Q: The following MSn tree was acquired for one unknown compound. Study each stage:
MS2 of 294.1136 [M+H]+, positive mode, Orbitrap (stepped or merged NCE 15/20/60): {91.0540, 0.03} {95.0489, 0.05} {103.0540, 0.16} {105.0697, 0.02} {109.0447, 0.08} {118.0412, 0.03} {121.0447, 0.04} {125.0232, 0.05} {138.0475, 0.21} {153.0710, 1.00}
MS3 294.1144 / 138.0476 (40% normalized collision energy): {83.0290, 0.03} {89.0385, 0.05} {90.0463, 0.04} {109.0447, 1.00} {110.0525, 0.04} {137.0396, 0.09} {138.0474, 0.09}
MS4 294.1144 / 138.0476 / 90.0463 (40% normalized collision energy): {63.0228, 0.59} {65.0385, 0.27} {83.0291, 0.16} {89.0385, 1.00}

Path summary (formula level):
C15H17FNO4+, minus C7H10NO3 gives C8H7FO+, minus CHFO gives C7H6+
1. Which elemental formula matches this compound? C15H16FNO4
2. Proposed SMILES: COc1ccc(C(C)NCc2ccc(C(=O)O)o2)cc1F
